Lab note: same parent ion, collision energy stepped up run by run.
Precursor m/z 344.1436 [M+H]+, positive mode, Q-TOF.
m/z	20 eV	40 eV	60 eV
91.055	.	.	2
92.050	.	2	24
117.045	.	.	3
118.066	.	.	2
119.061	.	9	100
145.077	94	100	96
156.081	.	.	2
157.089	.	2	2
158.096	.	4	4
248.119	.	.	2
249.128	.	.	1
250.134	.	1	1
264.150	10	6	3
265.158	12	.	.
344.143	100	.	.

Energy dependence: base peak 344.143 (C18H22N3O2S+) at low CE -> 119.061 (C7H7N2+) at high CE.
1. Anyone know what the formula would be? C18H21N3O2S
2. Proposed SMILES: Cc1ccc2nc(CNc3cccc(CS(C)(=O)=O)c3C)cn2c1
3. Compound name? 3-(methanesulfonylmethyl)-2-methyl-N-({6-methylimidazo[1,2-a]pyridin-2-yl}methyl)aniline
